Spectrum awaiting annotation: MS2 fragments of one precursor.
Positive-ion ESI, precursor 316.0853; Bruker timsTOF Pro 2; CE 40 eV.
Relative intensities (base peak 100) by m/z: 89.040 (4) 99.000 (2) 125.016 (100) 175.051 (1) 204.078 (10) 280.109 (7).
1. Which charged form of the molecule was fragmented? [M+H]+
2. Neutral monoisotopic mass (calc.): 315.0775
3. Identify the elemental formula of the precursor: C16H15ClN3O2+
4. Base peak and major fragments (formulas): 280.109 C16H14N3O2+, 125.016 C7H6Cl+, 89.040 C7H5+
5. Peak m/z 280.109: C16H14N3O2+
6. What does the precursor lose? ClH (hydrogen chloride) to 280.109
7. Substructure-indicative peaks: 125.016 = chlorobenzyl
8. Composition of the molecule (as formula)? C16H14ClN3O2
9. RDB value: 11
10. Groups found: carboxylic acid; benzene ring; pyridine; pyrazole; aryl chloride
11. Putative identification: 1-[(4-chlorophenyl)methyl]-3,6-dimethyl-1H-pyrazolo[3,4-b]pyridine-4-carboxylic acid
12. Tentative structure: Cc1cc(C(=O)O)c2c(C)nn(Cc3ccc(Cl)cc3)c2n1
